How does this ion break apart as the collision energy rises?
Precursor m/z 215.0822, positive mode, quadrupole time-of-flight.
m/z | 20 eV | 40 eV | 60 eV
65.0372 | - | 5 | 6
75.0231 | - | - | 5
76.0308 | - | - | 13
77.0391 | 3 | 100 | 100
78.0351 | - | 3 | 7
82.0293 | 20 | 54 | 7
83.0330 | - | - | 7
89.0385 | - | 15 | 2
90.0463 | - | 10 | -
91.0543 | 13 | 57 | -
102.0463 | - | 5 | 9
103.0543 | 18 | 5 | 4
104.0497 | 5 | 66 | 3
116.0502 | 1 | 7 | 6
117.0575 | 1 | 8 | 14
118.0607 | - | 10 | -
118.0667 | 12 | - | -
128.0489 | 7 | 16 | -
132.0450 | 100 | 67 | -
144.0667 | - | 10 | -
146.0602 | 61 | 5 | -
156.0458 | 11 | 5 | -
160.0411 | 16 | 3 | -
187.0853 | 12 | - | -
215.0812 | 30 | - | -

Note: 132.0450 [C8H6NO+] is the top peak at low CE, replaced by 77.0391 [C6H5+] once the energy is high.
1. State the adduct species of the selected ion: [M+H-CH3OH]+
2. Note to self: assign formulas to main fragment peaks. 187.0853 C11H11N2O+, 146.0602 C9H8NO+, 132.0450 C8H6NO+, 128.0489 C9H6N+, 118.0667 C8H8N+, 117.0575 C8H7N+, 104.0497 C7H6N+, 103.0543 C8H7+
3. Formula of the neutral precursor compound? C13H14N2O3
4. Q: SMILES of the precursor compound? COCc1cccc(NC(=O)c2cc(C)no2)c1
